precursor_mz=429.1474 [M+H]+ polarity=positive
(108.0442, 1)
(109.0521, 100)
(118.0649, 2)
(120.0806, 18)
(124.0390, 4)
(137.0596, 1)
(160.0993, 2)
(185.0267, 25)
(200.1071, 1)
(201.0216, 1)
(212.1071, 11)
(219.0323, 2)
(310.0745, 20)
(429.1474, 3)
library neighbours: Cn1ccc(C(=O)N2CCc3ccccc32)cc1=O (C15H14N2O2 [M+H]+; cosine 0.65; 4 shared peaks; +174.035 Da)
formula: C22H24N2O5S
groups: methoxy, aniline nitrogen, sulfonamide, benzene ring, furan
smiles: c12ccccc1N(C(CNS(=O)(=O)c1cc(OC)ccc1OC)c1ccco1)CC2
instrument: Orbitrap ID-X
collision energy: NCE 20
